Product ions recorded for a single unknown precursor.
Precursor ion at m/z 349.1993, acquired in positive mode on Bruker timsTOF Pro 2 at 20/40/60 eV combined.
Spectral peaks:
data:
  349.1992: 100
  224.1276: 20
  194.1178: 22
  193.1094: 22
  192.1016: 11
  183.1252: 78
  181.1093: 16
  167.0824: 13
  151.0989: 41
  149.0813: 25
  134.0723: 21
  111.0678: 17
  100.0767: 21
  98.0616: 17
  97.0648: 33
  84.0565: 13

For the [M+H]+ case the neutral comes to 349.1993 - 1.0073 = 348.1920 Da.
Mass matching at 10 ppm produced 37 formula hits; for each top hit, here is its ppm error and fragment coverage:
C13H25FN6O4 -0.3 ppm, 81%
C14H29N4O4P -1.8 ppm, 75%
C16H24N6O3 +3.0 ppm, 83%
C10H25N10O2P +5.9 ppm, 83%
C14H23F3N6O +10.0 ppm, 80%
Fragment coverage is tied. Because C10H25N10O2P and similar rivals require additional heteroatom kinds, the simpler C16H24N6O3 is chosen (+3.0 ppm; RDBE 8).
Peak-by-peak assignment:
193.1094 C9H13N4O+, loss of C7H12N2O2
183.1252 C8H15N4O+, loss of C8H10N2O2
181.1093 C8H13N4O+, loss of C8H12N2O2
151.0989 C7H11N4+, loss of C9H14N2O3
149.0813 C7H9N4+, loss of C9H16N2O3
134.0723 C7H8N3+, loss of C9H17N3O3
111.0678 C4H7N4+, loss of C12H18N2O3
100.0767 C5H10NO+, loss of C11H15N5O2
98.0616 C5H8NO+, loss of C11H17N5O2
Interpreted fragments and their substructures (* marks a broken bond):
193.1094 *CC(=O)N1CC(*)CC1c1nc(C)n[nH]1
183.1252 *N1CC(OC)CC1c1nc(C)n[nH]1
181.1093 *N1CC(OC)CC1c1nc(C)n[nH]1
151.0989 *C1CC(c2nc(C)n[nH]2)N(*)C1
Annotation: COC1CC(c2nc(C)n[nH]2)N(C(=O)COc2c(C)nn(C)c2C)C1, C16H24N6O3
